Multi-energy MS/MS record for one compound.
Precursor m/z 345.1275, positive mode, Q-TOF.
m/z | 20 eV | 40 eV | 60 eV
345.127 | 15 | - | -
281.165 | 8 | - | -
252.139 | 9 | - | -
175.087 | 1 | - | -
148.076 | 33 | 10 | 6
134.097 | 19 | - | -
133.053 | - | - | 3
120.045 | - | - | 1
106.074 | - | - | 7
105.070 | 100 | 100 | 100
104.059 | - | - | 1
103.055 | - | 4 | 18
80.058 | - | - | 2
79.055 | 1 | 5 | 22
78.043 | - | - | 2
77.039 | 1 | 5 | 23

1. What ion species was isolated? [M+H]+
2. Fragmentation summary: 148.076 C9H10NO+, 134.097 C9H12N+, 105.070 C8H9+, 103.055 C8H7+, 79.055 C6H7+, 77.039 C6H5+
3. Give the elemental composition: C18H20N2O3S
4. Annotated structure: Cc1cccc(CS(=O)(=O)NCC(C)c2nc3ccccc3o2)c1
